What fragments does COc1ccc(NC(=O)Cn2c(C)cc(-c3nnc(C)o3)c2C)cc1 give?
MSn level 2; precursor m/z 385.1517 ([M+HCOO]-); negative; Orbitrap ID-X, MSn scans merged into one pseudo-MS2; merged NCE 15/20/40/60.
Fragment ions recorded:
| m/z | rel. int. |
|---|---|
| 41.9981 | 6 |
| 78.0349 | 9 |
| 106.0298 | 9 |
| 119.0610 | 2 |
| 133.0766 | 3 |
| 134.0245 | 57 |
| 159.0557 | 6 |
| 339.1462 | 100 |
